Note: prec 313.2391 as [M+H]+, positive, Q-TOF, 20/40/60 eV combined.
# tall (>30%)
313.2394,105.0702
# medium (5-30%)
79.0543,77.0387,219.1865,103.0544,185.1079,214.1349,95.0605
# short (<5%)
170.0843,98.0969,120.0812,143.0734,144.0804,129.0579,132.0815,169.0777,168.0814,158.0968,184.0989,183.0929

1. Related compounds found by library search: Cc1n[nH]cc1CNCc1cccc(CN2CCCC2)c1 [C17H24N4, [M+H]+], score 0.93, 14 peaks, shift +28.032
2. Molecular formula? C19H28N4
3. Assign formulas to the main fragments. 219.1865 C14H23N2+, 105.0702 C8H9+, 103.0544 C8H7+, 79.0543 C6H7+, 77.0387 C6H5+
4. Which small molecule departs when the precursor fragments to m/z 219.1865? C5H6N2
5. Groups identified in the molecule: secondary amine, tertiary amine, benzene ring, piperidine, pyrazole
6. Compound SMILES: c1c(CNCc2c[nH]nc2C)cccc1CN1CCC(C)CC1
